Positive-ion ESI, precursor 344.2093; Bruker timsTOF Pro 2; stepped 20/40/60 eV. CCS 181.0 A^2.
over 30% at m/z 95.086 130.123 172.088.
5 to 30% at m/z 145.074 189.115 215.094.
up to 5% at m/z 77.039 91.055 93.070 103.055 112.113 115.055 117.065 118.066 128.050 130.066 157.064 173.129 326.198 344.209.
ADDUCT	[M+H]+
CANDIDATE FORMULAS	C18H25N5O2 (+3.5 ppm), C15H29N5O2S (-6.3 ppm), C13H23F2N9 (-7.1 ppm); 27 CHNOPSFCl formulas within 10 ppm
FORMULA	C18H25N5O2
GROUPS	alcohol, urea, benzene ring
SMILES	CC(NC(=O)NC1CCCCC1CO)c1cccc(-n2cncn2)c1
NAME	3-[2-(hydroxymethyl)cyclohexyl]-1-{1-[3-(1H-1,2,4-triazol-1-yl)phenyl]ethyl}urea
